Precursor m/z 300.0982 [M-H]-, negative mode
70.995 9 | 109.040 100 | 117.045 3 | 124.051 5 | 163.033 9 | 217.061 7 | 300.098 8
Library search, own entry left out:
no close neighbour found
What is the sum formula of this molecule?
C15H15N3O4
Give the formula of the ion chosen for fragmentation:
C15H14N3O4-
Assign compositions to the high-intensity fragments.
217.061 C11H9N2O3-; 124.051 C5H6N3O-
Putative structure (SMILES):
O=C(Nc1nnc(Cc2ccc3c(c2)OCCO3)o1)C1CC1
MS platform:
Orbitrap ID-X
Collision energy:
NCE 30
